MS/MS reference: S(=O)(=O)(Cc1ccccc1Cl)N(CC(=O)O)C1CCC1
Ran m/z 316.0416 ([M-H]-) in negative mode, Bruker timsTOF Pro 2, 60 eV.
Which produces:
strong (>30%): 100.040 125.016 128.071
medium (5-30%): 79.956 124.008
Collision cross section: 243.5
